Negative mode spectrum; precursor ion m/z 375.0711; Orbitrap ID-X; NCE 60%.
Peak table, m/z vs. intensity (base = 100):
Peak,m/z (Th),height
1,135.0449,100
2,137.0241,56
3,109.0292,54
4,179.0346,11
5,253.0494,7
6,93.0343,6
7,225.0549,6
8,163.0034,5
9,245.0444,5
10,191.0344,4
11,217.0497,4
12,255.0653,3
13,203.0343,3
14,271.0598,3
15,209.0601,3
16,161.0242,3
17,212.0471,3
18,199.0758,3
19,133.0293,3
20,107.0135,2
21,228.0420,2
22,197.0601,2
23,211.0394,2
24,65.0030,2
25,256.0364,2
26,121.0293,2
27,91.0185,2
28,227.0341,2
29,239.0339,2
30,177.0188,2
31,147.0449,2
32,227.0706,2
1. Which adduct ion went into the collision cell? [M-H]-
2. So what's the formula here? C18H16O9
3. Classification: Phenylpropanoids and polyketides > Depsides and depsidones
4. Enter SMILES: c1(O)c(O)cc(C)c2c1Oc1c(C)c(C(=O)O)c(O)c(COC)c1OC2=O
